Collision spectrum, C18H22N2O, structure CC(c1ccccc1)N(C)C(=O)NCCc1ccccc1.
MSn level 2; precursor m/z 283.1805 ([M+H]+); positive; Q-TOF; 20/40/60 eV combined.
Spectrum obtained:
strong (>30%): 105.0706 [C8H9+]
medium (5-30%): 179.1185 [C10H15N2O+] 77.0389 [C6H5+] 79.0546 [C6H7+] 122.0971 [C8H12N+] 103.0549 [C8H7+] 283.1805 [C18H23N2O+]
Ion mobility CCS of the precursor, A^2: 163.7
